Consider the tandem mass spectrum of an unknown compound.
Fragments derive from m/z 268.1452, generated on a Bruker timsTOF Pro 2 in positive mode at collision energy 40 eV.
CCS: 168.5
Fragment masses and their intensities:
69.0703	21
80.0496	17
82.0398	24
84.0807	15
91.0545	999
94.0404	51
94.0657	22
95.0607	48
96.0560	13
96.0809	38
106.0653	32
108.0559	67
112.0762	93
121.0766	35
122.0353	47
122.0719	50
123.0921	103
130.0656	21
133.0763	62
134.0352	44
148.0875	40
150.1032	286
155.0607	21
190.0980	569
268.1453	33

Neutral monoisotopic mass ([M+H]+): 268.1452 - 1.0073 = 267.1379 Da
A 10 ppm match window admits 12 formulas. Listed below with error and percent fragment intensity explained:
C13H18FN3O2 -1.4 ppm, 99%
C16H17N3O +2.9 ppm, 100%
C9H14FN9 +8.6 ppm, 72%
C13H21N3OS -9.8 ppm, 99%
Parsimony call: C16H17N3O (+2.9 ppm, RDBE 10) beats C13H18FN3O2, which covers the fragments equally but needs more heteroatom kinds.
Explaining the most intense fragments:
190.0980 C10H12N3O+, loss of benzene (C6H6)
150.1032 C8H12N3+, loss of C8H6O
123.0921 C7H11N2+, loss of C9H7NO
108.0559 C5H6N3+, loss of C11H12O
91.0545 C7H7+, loss of C9H11N3O; benzyl/tropylium
The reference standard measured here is 2-benzyl-5-(piperidin-1-yl)-1,3-oxazole-4-carbonitrile, C16H17N3O, N#Cc1nc(Cc2ccccc2)oc1N1CCCCC1.
